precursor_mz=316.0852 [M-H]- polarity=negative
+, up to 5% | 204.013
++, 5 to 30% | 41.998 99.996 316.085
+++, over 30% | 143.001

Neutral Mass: 317.0931
Formula: C16H16ClN3O2
Diagnostic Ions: 41.998 = cyanate
Smiles: O=C1CCC(NC(=O)c2cc(Cl)c[nH]2)C(c2ccccc2)N1
Name: rac-4-chloro-N-[(2R,3S)-6-oxo-2-phenylpiperidin-3-yl]-1H-pyrrole-2-carboxamide
Instrument: Orbitrap ID-X
Collision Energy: NCE 30%
